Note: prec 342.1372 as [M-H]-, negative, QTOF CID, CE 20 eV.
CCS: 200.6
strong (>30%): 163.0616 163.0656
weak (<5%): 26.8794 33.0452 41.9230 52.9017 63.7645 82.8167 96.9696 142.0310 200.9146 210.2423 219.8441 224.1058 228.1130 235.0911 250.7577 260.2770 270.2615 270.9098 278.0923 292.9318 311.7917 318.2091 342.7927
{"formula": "C17H18FN5O2", "fragments": "163.0616 C7H7N4O-", "smiles": "Cc1nnc2n1CC(C(N)=O)N(C(=O)CC=Cc1ccc(F)cc1)C2", "name": "7-[4-(4-fluorophenyl)but-3-enoyl]-3-methyl-5H,6H,7H,8H-[1,2,4]triazolo[4,3-a]pyrazine-6-carboxamide"}
